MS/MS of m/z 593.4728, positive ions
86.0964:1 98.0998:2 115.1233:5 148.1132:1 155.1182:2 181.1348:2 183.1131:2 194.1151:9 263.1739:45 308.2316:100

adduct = [2M+Na]+
formula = C15H31N3O2
fragments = 308.2316 C15H31N3NaO2+; 263.1739 C13H24N2NaO2+; 194.1151 C9H17NNaO2+
rdbe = 2
smiles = CC1CCC(C)N1C(C)C(=O)NCC(C)(O)CN(C)C
instrument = Bruker timsTOF Pro 2
collision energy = 60 eV
ccs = 250.0
